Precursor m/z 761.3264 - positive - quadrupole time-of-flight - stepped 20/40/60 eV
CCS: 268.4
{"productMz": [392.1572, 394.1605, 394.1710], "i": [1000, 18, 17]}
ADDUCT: [2M+Na]+
NEUTRAL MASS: 369.1689
FORMULA: C20H23N3O4
